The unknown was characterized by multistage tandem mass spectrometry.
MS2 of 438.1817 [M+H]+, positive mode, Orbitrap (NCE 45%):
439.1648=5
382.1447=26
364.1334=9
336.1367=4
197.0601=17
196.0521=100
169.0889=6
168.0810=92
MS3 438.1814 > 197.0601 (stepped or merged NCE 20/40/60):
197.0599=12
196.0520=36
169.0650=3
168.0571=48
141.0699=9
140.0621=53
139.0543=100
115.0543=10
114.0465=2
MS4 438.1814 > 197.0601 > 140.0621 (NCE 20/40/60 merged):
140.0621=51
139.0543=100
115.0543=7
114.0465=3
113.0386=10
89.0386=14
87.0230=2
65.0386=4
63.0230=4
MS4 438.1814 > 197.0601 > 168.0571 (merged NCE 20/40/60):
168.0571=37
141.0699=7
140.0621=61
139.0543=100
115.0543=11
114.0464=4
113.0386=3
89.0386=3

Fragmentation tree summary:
C27H24N3O3+ -(C14H15N3O)-> C13H9O2+ -(C2HO2)-> C11H8+
C27H24N3O3+ -(C14H15N3O)-> C13H9O2+ -(CHO)-> C12H8O+
Which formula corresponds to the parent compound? C27H23N3O3
Compound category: Benzene and substituted derivatives / Biphenyls and derivatives
Proposed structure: CN(Cc1cccc(-c2ccncc2)c1)C(=O)Oc1ccc(-c2ccc(C(N)=O)cc2)cc1
